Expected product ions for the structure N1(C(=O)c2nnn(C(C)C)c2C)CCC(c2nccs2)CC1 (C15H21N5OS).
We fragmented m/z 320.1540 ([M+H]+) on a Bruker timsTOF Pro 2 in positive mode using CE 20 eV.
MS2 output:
124.0763,"21"|126.0920,"49"|167.0643,"6" = C8H11N2S+|
195.0591,"8" = C9H11N2OS+|233.0751,"9"|264.1538,"6"|
292.1482,"22"|320.1546,"100" = C15H22N5OS+
